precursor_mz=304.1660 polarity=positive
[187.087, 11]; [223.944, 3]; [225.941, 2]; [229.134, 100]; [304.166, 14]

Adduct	[M+H]+
Candidate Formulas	C8H23ClFN7O2 (+0.5 ppm), C16H21N3O3 (+1.4 ppm), C13H25ClF3NO (+3.5 ppm), C11H22ClN7O (+4.2 ppm), C10H22N7O2P (+4.8 ppm); 12 CHNOPSFCl formulas within 5 ppm
Formula	C16H21N3O3
Smiles	CCCn1c(=O)c(CCCOC(=O)NC)nc2ccccc21
Name	Bamaquimast
Instrument	Orbitrap ID-X
Collision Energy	NCE 15%
